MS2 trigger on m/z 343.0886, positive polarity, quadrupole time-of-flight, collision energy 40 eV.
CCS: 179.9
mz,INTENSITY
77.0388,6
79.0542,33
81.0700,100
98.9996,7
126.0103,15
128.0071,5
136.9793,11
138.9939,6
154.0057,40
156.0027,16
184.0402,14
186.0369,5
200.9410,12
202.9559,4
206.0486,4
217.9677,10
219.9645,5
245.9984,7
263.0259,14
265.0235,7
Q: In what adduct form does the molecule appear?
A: [M+H]+
Q: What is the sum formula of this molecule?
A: C15H19ClN2O3S
Q: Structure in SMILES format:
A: c1c(C(=O)NC2(C)CC=CC2)ccc(Cl)c1S(=O)(=O)N(C)C
Q: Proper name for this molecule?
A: 4-chloro-3-(dimethylsulfamoyl)-N-(1-methylcyclopent-3-en-1-yl)benzamide
